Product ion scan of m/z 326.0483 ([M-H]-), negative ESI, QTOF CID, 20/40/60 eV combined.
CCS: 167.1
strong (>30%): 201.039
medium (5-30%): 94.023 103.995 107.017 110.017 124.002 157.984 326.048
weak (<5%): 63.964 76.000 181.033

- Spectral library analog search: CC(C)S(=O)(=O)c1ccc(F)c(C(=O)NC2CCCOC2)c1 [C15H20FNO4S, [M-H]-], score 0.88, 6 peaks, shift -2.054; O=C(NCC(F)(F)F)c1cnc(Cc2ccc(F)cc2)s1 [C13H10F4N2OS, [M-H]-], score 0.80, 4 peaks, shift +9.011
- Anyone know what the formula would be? C12H13F4NO3S
- Formula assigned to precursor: C12H12F4NO3S-
- Candidate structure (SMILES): CC(C)S(=O)(=O)c1ccc(F)c(C(=O)NCC(F)(F)F)c1
